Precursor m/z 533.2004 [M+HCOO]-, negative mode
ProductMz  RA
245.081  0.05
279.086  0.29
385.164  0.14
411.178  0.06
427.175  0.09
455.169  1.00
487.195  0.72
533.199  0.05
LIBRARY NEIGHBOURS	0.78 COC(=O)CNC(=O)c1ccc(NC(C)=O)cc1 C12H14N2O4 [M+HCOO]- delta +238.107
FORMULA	C26H32O9
SMILES	C1(C)(C(=O)OC)OC(=O)C2C(C)(C(=C)CC3(O)C4(C)CCC(=O)C(C)(C)C4=C(O)C(=O)C23C)C1=O
NAME	Terretonin
MAIN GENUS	Aspergillus
INSTRUMENT	Orbitrap ID-X
COLLISION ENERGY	15% (normalized)
